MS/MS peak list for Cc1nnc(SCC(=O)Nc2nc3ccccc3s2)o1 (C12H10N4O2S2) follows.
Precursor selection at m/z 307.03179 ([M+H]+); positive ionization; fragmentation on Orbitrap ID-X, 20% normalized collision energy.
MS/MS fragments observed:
151.03209 100 C7H7N2S+
157.00635 46 C5H5N2O2S+
115.04980 34
265.02152 26 C10H9N4OS2+
307.03226 22 C12H11N4O2S2+
222.99953 18 C9H7N2OS2+
191.02713 17 C9H7N2OS+
177.01163 6 C8H5N2OS+
79.02080 4
149.01646 3 C7H5N2S+
266.00528 3
163.03203 3 C8H7N2S+
